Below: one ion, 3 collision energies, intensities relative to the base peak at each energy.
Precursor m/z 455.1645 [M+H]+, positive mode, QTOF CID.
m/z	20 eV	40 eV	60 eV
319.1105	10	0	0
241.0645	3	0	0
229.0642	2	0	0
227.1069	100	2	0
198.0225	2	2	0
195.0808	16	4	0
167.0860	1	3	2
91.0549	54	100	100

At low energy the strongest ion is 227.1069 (C15H15O2+), but at high energy 91.0549 (C7H7+) outgrows it.
Annotate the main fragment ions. 227.1069 C15H15O2+, 195.0808 C14H11O+, 91.0549 C7H7+
What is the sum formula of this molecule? C24H26N2O5S
2D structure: COc1cc(CN(C)C(=O)c2ccccc2NS(C)(=O)=O)ccc1OCc1ccccc1
